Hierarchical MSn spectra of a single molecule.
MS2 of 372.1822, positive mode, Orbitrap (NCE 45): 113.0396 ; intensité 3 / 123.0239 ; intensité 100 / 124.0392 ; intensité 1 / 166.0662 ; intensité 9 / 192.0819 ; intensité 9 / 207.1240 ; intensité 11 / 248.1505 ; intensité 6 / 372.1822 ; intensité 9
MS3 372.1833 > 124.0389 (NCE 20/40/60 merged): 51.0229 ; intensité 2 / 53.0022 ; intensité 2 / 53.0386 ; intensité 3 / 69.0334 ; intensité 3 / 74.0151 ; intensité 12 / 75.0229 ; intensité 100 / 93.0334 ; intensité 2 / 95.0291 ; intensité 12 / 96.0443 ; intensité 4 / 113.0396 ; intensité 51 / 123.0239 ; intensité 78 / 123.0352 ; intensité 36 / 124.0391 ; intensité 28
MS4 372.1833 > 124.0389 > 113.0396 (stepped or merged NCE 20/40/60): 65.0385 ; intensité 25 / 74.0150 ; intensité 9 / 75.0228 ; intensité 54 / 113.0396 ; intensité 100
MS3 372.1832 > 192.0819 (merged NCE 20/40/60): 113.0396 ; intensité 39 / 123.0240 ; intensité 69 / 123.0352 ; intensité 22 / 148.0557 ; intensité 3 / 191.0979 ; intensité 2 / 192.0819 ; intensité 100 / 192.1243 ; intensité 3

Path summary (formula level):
C19H23FN5O2+ -(C8H12N4O)-> C11H11FNO+
1. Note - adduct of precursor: [M+H]+
2. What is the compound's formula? C19H22FN5O2
3. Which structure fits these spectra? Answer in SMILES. c1(N2CCOCC2)cc(N2CCN(C(=O)c3cccc(F)c3)CC2)ncn1
